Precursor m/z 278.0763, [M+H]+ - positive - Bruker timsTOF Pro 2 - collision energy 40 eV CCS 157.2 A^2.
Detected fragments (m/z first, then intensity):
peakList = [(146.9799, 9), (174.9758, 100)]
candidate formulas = C7H12ClN7O3 (0.0 ppm), C12H14ClF2NO2 (+3.3 ppm), C8H18F2NO3PS (-8.2 ppm); 36 CHNOPSFCl formulas within 10 ppm
formula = C12H14ClF2NO2
fragments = 174.9758 C7H2ClF2O+, 146.9799 C6H2ClF2+
smiles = CCC(O)CCNC(=O)c1cc(F)c(Cl)cc1F
